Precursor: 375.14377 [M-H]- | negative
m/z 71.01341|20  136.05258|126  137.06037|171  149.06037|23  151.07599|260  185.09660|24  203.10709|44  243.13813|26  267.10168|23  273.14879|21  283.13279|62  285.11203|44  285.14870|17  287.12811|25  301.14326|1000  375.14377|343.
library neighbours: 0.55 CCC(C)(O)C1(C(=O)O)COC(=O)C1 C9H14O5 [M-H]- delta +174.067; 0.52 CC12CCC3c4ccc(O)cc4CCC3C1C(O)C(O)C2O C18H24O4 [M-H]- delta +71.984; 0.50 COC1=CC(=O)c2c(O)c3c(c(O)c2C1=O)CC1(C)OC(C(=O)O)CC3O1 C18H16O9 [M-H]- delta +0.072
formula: C20H24O7
class: Terpene lactones
smiles: C=C1C(O)C2(O)OCC34C(CC5C(C)=CC(=O)C(O)C5(C)C23)OC(=O)CC14
name: Ailanthone
instrument: Orbitrap ID-X
collision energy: stepped or merged NCE 20/30/60
